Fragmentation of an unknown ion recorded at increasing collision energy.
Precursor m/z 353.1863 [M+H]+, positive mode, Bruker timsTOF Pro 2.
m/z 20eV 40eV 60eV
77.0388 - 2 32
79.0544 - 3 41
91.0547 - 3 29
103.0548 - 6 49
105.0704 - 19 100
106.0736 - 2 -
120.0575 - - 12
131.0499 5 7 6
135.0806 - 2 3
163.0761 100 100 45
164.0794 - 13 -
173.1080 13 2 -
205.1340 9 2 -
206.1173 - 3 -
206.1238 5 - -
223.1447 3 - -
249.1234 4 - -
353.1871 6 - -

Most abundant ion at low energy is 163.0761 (C10H11O2+); at high energy it is 105.0704 (C8H9+).
Q: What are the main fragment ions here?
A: 173.1080 C11H13N2+, 163.0761 C10H11O2+, 120.0575 C8H8O+, 105.0704 C8H9+, 103.0548 C8H7+, 91.0547 C7H7+, 79.0544 C6H7+, 77.0388 C6H5+
Q: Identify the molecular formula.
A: C21H24N2O3
Q: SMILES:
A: COc1c(C)cc(C(=O)N2CCNC(=O)CC2c2ccccc2)cc1C
